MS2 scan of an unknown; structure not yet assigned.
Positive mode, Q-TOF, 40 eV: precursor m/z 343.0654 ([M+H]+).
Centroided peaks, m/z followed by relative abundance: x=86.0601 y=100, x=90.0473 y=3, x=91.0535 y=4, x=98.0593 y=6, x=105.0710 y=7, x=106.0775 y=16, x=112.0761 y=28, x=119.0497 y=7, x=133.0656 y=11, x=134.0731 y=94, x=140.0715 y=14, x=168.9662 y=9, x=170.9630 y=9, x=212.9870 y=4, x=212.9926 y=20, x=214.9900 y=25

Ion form [M+H]+; neutral M computed as 343.0654 - 1.0073 = 342.0581.
Elemental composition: C14H19BrN2O3, +0.6 ppm, RDBE 6.
My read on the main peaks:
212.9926 C9H10BrO+, loss of C5H10N2O2
140.0715 C7H10NO2+, loss of C7H10BrNO
134.0731 C9H10O+, loss of C5H10BrN2O2
133.0656 C9H9O+, loss of C5H11BrN2O2
112.0761 C6H10NO+, loss of C8H10BrNO2
106.0775 C8H10+, loss of C6H10BrN2O3
86.0601 C4H8NO+, loss of C10H12BrNO2
Fragment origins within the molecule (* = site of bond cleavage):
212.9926 *C(C)Oc1ccc(C)cc1Br
140.0715 *C(=O)CCCNC(=O)C(*)C
134.0731 *c1cc(C)ccc1OC(*)C
133.0656 *c1cc(C)ccc1OC(*)C
Pretty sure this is Cc1ccc(OC(C)C(=O)NCCCC(N)=O)c(Br)c1 - formula checks out as C14H19BrN2O3.
